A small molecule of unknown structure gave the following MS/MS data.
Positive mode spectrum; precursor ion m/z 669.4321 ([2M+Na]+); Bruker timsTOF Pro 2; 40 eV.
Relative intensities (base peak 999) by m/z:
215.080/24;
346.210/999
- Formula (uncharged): C17H29N3O3
- What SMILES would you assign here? CCC(CC)C(O)CNC(=O)c1c(C)nc(C(C)(C)C)[nH]c1=O
